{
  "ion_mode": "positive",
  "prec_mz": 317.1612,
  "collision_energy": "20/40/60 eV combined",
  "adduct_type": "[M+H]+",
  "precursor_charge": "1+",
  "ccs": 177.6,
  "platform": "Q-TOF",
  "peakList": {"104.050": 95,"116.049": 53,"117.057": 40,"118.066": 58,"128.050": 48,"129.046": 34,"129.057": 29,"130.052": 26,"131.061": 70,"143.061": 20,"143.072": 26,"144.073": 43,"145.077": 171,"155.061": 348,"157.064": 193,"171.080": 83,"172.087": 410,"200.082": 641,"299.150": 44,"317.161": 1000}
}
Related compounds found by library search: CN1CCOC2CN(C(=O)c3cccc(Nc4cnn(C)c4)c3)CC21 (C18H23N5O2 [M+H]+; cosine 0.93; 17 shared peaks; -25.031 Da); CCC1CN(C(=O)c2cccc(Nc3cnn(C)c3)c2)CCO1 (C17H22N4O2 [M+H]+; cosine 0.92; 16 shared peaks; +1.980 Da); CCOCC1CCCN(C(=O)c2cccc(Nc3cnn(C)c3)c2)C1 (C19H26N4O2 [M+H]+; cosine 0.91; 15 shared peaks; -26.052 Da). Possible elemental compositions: C16H20N4O3 (+1.2 ppm), C12H24F3N2O2P (+3.7 ppm), C11H26FN2O5P (-7.6 ppm); 37 CHNOPSFCl formulas within 10 ppm. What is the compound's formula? C16H20N4O3. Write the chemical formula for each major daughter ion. 200.082 C11H10N3O+; 172.087 C10H10N3+; 155.061 C10H7N2+; 145.077 C9H9N2+; 131.061 C8H7N2+; 118.066 C8H8N+; 116.049 C8H6N+; 104.050 C7H6N+. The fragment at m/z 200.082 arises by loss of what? C5H11NO2. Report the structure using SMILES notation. CN(C(=O)c1cccc(Nc2cnn(C)c2)c1)C1COCC1O.
